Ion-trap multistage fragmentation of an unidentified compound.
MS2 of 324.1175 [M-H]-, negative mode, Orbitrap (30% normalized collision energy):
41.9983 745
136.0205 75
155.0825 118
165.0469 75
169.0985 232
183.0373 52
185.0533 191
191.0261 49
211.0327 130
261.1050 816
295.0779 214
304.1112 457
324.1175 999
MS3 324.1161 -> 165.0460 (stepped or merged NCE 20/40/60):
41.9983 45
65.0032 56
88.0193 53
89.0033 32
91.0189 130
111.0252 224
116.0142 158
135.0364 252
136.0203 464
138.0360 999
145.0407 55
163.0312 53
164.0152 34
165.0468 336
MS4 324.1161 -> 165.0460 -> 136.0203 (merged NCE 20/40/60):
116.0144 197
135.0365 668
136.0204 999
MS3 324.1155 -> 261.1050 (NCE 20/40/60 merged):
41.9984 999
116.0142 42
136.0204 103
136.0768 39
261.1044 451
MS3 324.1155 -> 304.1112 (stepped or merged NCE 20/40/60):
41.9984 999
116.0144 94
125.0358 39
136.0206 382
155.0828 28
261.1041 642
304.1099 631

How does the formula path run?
C15H16F2N3O3- -(CH2FNO)-> C14H14FN2O2-
C15H16F2N3O3- -(FH)-> C15H15FN3O3-
Candidate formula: C15H17F2N3O3. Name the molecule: 2-(4,4-diethyl-2,5-dioxoimidazolidin-1-yl)-N-(2,4-difluorophenyl)acetamide. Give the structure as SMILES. N1C(=O)N(CC(=O)Nc2ccc(F)cc2F)C(=O)C1(CC)CC.
